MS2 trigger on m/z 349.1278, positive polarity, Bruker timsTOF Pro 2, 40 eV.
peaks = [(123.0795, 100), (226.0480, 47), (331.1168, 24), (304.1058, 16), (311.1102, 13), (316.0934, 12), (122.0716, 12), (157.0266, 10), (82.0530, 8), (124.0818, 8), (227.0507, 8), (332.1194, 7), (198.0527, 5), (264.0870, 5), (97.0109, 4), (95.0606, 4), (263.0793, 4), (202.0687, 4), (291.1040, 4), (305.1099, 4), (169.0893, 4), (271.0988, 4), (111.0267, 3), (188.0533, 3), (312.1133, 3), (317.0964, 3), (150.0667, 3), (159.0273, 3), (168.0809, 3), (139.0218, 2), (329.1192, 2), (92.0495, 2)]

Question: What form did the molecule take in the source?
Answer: [M+H]+
Question: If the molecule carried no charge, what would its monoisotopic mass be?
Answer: 348.1198
Question: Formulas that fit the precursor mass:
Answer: C17H15F3N4O (+2.1 ppm), C12H21F4N2O3P (-5.9 ppm), C22H20O2S (+6.1 ppm), C14H16N6O5 (+6.6 ppm); 88 CHNOPSFCl formulas within 10 ppm
Question: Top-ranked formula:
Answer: C17H15F3N4O
Question: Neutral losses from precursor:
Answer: H2O (water) to 331.1168
Question: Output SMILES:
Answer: Cc1nccc(CNC(=O)c2cc3cc(C(F)(F)F)ccc3n2C)n1
Question: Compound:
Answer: 1-methyl-N-[(2-methylpyrimidin-4-yl)methyl]-5-(trifluoromethyl)-1H-indole-2-carboxamide
